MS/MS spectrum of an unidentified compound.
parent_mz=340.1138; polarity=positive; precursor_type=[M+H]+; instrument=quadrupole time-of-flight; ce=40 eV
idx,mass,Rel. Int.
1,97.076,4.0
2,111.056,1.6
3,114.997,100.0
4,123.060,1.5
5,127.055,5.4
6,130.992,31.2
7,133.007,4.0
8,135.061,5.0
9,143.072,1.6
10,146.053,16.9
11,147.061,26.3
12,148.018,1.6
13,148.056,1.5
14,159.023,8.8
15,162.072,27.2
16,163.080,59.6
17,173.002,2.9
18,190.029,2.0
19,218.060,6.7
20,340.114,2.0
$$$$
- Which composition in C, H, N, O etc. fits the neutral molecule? C15H18FN3O3S
- Enter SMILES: CCn1nccc1S(=O)(=O)N1CC(O)CC1c1cccc(F)c1
- Common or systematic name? 1-[(1-ethyl-1H-pyrazol-5-yl)sulfonyl]-5-(3-fluorophenyl)pyrrolidin-3-ol
